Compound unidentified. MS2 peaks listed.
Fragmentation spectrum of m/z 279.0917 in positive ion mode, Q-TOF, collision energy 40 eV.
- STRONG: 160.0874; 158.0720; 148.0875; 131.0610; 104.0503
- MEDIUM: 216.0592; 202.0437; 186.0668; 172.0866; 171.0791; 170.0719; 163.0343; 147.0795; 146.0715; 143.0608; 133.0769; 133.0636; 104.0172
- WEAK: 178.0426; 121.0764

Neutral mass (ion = [M+H]+): 279.0917 - 1.0073 = 278.0844 Da.
formula_candidates=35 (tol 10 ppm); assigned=C12H14N4O2S; error=+2.4 ppm; rdbe=8
Product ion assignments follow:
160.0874 C9H10N3+, loss of C3H5NO2S
158.0720 C9H8N3+, loss of C3H7NO2S
148.0875 C8H10N3+, loss of C4H5NO2S
131.0610 C8H7N2+, loss of C4H8N2O2S
104.0172 C3H6NOS+, loss of C9H9N3O
Which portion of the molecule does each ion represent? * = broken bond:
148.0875 *Nc1ccc(C)c2cn[nH]c12
131.0610 *c1ccc(C)c2cn[nH]c12
104.0172 *CSCC(N)=O
The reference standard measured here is 2-({[(4-methyl-1H-indazol-7-yl)carbamoyl]methyl}sulfanyl)acetamide, C12H14N4O2S, Cc1ccc(NC(=O)CSCC(N)=O)c2[nH]ncc12.
